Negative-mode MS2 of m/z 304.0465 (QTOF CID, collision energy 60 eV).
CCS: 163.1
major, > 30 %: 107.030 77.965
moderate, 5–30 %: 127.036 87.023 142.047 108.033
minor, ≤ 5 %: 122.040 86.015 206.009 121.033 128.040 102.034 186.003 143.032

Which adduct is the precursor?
[M-H]-
Suggest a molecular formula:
C12H13F2NO4S
Any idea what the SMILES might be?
Cc1cc(F)c(S(=O)(=O)NC2CC(C(=O)O)C2)cc1F
